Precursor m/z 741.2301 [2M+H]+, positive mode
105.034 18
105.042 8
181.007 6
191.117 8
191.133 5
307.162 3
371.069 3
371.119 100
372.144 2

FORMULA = C18H18N4O3S
SMILES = O=C(c1ccccc1)N1CCN(S(=O)(=O)c2c[nH]c3ncccc23)CC1
INSTRUMENT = Bruker timsTOF Pro 2
COLLISION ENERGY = 40 eV
CCS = 254.0
